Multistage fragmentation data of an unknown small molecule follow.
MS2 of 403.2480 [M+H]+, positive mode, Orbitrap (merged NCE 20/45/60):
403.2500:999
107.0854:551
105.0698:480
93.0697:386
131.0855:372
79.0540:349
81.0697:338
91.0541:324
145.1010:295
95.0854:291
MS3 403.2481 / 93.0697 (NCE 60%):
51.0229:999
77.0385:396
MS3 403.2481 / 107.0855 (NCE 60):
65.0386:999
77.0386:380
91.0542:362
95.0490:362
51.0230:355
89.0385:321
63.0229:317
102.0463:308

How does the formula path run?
C24H35O5+, minus C17H26O5 gives C7H9+
C24H35O5+, minus C16H24O5 gives C8H11+
1. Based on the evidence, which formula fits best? C24H34O5
2. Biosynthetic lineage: Terpenoids / Steroids / Bufadienolides
3. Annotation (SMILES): c1cc(C2CCC3(O)C4CCC5CC(O)CCC5(C)C4C(O)CC23C)coc1=O
4. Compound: Gamabufotalin
5. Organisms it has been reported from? Bufo bufo, Bufo gargarizans, Bufo bankorensis
